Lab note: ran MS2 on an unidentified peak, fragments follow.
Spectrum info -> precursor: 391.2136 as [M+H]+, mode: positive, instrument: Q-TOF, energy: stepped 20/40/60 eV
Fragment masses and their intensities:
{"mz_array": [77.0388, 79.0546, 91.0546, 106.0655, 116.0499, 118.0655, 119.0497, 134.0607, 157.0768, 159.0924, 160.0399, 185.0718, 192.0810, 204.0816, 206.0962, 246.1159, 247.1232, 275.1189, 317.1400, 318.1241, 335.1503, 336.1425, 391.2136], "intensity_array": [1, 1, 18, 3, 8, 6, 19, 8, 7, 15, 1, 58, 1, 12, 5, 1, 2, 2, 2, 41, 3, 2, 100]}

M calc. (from [M+H]+): 391.2136 - 1.0073 = 390.2063 Da
My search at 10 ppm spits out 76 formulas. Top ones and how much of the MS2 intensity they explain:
C20H27FN4O3 -1.0 ppm, 67%
C14H28FN8O2P +1.6 ppm, 77%
C23H26N4O2 +1.9 ppm, 99%
C18H27ClN8 +4.1 ppm, 88%
Highest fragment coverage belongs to C23H26N4O2, which deviates by +1.9 ppm and has RDBE 13.
Taking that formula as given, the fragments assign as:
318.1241 C19H16N3O2+, loss of C4H11N
185.0718 C11H9N2O+, loss of C12H18N2O
159.0924 C10H11N2+, loss of C13H16N2O2
134.0607 C8H8NO+, loss of C15H19N3O
119.0497 C8H7O+, loss of C15H20N4O
116.0499 C8H6N+, loss of C15H21N3O2
91.0546 C7H7+, loss of C16H20N4O2; benzyl/tropylium
It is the C23H26N4O2 compound drawn as CCC(C)NC(=O)c1cccc(CNC(=O)c2cnc(C)n2-c2ccccc2)c1.
